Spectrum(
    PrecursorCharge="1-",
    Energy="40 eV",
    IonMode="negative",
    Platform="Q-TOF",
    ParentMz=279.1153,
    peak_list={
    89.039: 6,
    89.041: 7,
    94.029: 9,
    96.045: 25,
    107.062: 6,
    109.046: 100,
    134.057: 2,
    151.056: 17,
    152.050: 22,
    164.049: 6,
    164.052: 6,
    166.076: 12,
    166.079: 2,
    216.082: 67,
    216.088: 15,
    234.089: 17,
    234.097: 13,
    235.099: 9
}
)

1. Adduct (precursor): [M-H]-
2. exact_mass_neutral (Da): 280.1223
3. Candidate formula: C14H17FN2O3
4. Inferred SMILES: Cc1cc(F)cc(C(=O)N2CCCC(O)(C(N)=O)C2)c1
